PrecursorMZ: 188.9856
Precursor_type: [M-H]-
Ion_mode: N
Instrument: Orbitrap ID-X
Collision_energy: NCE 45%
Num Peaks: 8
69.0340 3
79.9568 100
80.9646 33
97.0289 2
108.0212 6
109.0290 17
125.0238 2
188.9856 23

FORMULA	C6H6O5S
NAME	2,5-Dihydroxybenzenesulfonic Acid
SMILES	Oc1ccc(O)cc1S(=O)(=O)O
